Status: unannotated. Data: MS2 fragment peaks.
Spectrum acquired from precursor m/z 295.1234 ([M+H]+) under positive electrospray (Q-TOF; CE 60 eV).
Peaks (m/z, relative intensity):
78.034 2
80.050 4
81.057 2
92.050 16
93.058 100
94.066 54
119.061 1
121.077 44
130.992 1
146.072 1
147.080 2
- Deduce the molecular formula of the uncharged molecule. C13H18N4O2S
- Enter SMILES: Cc1cccc(N(C)S(=O)(=O)c2cn(C(C)C)cn2)n1
